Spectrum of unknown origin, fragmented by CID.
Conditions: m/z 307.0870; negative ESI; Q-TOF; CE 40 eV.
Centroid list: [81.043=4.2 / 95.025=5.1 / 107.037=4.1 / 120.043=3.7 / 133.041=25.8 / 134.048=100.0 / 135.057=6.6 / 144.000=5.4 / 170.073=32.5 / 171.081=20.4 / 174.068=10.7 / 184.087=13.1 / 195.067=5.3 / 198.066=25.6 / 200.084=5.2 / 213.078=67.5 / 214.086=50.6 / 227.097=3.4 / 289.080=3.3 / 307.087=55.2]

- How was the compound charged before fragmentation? [M-H]-
- Anyone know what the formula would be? C13H16N4O3S
- Resolved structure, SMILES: CCn1cc(S(=O)(=O)Nc2ccc(C(N)=O)cc2)nc1C
